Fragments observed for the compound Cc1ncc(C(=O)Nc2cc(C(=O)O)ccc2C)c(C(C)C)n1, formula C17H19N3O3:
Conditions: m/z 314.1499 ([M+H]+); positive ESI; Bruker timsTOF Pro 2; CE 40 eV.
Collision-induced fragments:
67.0542:12 77.0386:5 79.0540:7 81.0573:8 94.0654:43 95.0488:5 96.0810:23 118.0654:11 122.0603:29 135.0445:7 135.0920:13 145.0765:15 150.0557:6 153.1029:5 162.0550:5 163.0870:100 210.0922:5 212.1040:5 256.0965:6 296.1396:11
Ion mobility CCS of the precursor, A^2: 171.2
